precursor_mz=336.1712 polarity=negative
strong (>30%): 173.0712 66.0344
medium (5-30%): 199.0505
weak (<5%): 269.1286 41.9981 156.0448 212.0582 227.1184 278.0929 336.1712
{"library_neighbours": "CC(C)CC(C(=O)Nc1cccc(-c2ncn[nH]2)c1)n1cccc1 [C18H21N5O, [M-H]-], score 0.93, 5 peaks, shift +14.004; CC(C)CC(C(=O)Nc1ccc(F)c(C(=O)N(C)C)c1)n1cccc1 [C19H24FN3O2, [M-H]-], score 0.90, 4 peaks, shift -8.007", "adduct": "[M-H]-", "candidate_formulas": "C12H27N5O4S (+0.3 ppm), C12H24F5N3O2 (-1.2 ppm), C20H23N3O2 (-1.6 ppm), C15H26F3N3S (-4.4 ppm); 15 CHNOPSFCl formulas within 5 ppm", "formula": "C20H23N3O2", "precursor_ion": "C20H22N3O2-", "fragments": "269.1286 C16H17N2O2-, 199.0505 C11H7N2O2-, 173.0712 C10H9N2O-, 66.0344 C4H4N-", "groups": "amide, benzene ring, pyridine", "smiles": "Cc1cc(=O)[nH]c2cc(NC(=O)C(CC(C)C)n3cccc3)ccc12", "instrument": "Orbitrap ID-X", "collision_energy": "NCE 60"}
